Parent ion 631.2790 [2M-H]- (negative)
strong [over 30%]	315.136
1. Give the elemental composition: C17H20N2O4
2. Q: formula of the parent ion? C34H39N4O8-
3. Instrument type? Bruker timsTOF Pro 2
4. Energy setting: 20 eV
5. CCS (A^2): 246.5
